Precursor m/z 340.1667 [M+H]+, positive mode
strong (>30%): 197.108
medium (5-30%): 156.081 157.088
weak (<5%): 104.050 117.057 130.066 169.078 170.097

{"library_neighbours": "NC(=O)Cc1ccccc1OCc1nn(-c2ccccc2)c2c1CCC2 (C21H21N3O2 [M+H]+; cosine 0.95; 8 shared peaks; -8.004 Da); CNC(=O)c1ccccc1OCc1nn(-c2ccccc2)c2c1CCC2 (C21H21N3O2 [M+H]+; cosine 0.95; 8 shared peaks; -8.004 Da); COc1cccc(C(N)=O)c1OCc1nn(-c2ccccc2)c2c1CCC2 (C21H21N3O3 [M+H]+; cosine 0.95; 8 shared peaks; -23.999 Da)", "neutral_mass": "339.1583", "candidate_formulas": "C19H21N3O3 (+3.3 ppm), C14H22ClN7O (+5.9 ppm), C16H25N3O3S (-6.6 ppm), C16H22F5NO (-8.1 ppm), C13H26FN3O4S (-10.0 ppm); 44 CHNOPSFCl formulas within 10 ppm", "formula": "C19H21N3O3", "smiles": "O=C1CCC(C(=O)OCc2nn(-c3ccccc3)c3c2CCC3)CN1", "instrument": "Bruker timsTOF Pro 2", "collision_energy": "40 eV", "ccs": "179.5"}
